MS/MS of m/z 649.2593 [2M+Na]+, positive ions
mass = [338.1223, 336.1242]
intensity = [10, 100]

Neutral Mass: 313.1348
Formula: C15H23NO4S
Fragments: 336.1242 C15H23NNaO4S+
Instrument: Bruker timsTOF Pro 2
Collision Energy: 40 eV
Ccs: 240.6
